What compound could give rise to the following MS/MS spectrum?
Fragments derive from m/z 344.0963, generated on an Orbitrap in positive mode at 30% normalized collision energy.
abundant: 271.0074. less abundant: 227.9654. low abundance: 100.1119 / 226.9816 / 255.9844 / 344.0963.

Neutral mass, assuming [M+H]+: 344.0963 - 1.0073 = 343.0890 Da.
Elemental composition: C14H22BrN3O2, -1.5 ppm, RDBE 5.
Interpretation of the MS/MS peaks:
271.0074 C10H12BrN2O2+, loss of diethylamine (C4H11N)
227.9654 C8H7BrNO2+, loss of C6H16N2
Fragment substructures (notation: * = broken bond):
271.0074 *CCNC(=O)c1cc(Br)c(N)cc1OC
227.9654 *C(=O)c1cc(Br)c(N)cc1OC
Class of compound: Aminophenyl ethers
Which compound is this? bromopride, C14H22BrN3O2, SMILES CCN(CC)CCNC(=O)c1cc(Br)c(N)cc1OC.
